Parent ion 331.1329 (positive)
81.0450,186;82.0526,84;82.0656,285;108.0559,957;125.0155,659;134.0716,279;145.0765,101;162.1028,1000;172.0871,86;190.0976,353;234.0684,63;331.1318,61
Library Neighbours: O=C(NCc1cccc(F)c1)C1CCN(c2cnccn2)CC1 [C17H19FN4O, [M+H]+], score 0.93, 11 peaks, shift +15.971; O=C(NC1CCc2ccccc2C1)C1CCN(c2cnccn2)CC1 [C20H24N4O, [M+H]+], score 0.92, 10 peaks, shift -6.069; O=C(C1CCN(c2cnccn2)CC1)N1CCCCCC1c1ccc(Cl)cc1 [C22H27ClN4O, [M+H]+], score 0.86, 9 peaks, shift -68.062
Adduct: [M+H]+
Candidate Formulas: C12H16F2N6O3 (+1.3 ppm), C17H19ClN4O (+2.7 ppm), C16H24Cl2N2O (-2.9 ppm), C19H19FO4 (-3.4 ppm), C10H24ClN4O4P (+9.9 ppm); 63 CHNOPSFCl formulas within 10 ppm
Formula: C17H19ClN4O
Fragments: 190.0976 C10H12N3O+; 162.1028 C9H12N3+; 125.0155 C7H6Cl+; 108.0559 C5H6N3+; 82.0656 C5H8N+
Groups: amide; benzene ring; piperidine; aryl chloride
Smiles: O=C(NCc1ccccc1Cl)C1CCN(c2cnccn2)CC1
Name: N-[(2-chlorophenyl)methyl]-1-(pyrazin-2-yl)piperidine-4-carboxamide
Instrument: Bruker timsTOF Pro 2
Collision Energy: 40 eV
Ccs: 171.6
